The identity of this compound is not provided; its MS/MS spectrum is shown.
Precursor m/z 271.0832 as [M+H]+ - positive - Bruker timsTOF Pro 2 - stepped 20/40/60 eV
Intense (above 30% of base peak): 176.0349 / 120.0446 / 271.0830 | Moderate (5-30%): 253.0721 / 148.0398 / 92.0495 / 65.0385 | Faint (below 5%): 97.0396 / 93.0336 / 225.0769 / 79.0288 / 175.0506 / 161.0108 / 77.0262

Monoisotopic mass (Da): 270.0753. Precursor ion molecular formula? C13H11N4O3+. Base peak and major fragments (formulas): 253.0721 C13H9N4O2+; 176.0349 C9H6NO3+; 120.0446 C7H6NO+. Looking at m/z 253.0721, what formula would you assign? C13H9N4O2+. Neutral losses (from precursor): H2O (water) to 253.0721. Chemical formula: C13H10N4O3. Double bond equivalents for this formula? 11. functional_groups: amide; benzene ring. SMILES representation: n1ccnc(NC(=O)c2cccc3c2oc(=O)n3C)c1. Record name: 3-methyl-2-oxo-N-(pyrazin-2-yl)-2,3-dihydro-1,3-benzoxazole-7-carboxamide.
